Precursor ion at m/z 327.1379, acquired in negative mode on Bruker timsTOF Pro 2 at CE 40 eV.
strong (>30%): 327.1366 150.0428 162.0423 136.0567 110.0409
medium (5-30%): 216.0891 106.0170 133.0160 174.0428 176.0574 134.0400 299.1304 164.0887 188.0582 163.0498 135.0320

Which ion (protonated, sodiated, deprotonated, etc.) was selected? [M-H]-. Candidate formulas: C13H26FO6P (+0.2 ppm), C16H17FN6O (+1.2 ppm), C12H22F2N2O6 (+1.8 ppm), C17H26Cl2N2 (-6.5 ppm); 50 CHNOPSFCl formulas within 10 ppm. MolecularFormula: C16H17FN6O. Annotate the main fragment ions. 216.0891 C10H10N5O-; 176.0574 C7H6N5O-; 174.0428 C7H4N5O-; 162.0423 C6H4N5O-; 150.0428 C5H4N5O-; 136.0567 C8H7FN-; 133.0160 C5HN4O-; 110.0409 C6H5FN-. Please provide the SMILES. O=c1nc(N2CCC(Nc3ccc(F)cc3)CC2)[nH]c2[nH]ncc12.
